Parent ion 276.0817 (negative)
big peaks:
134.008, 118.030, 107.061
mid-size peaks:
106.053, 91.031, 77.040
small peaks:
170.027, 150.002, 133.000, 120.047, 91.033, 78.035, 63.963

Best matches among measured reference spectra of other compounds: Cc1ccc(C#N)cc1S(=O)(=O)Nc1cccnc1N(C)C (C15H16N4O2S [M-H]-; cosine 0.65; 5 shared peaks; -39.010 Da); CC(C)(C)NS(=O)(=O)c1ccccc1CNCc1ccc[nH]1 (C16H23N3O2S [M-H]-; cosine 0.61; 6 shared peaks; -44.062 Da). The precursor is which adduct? [M-H]-. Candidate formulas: C13H15N3O2S (+1.7 ppm), C10H19ClF3NS (+3.9 ppm), C10H14ClF2N5 (-5.8 ppm), C13H12FN3O3 (+9.8 ppm); 31 CHNOPSFCl formulas within 10 ppm. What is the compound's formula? C13H15N3O2S. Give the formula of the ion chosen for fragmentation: C13H14N3O2S-. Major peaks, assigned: 107.061 C6H7N2-, 106.053 C6H6N2-, 77.040 C6H5-. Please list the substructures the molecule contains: primary amine, sulfonamide, benzene ring, pyridine. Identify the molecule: 2-(aminomethyl)-N-(4-methylpyridin-3-yl)benzene-1-sulfonamide. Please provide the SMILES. Cc1ccncc1NS(=O)(=O)c1ccccc1CN. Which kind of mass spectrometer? Bruker timsTOF Pro 2. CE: 60 eV. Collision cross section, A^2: 159.5.
